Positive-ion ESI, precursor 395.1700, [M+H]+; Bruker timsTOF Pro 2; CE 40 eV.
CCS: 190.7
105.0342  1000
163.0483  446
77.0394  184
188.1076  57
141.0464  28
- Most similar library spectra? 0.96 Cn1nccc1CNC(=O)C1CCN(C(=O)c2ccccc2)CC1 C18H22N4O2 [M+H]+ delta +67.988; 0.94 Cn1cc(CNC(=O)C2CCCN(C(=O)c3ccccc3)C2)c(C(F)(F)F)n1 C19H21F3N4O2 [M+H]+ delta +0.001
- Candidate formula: C19H21F3N4O2
- Exercise: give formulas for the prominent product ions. 163.0483 C6H6F3N2+
- SMILES: Cn1cc(CNC(=O)C2CCN(C(=O)c3ccccc3)CC2)c(C(F)(F)F)n1
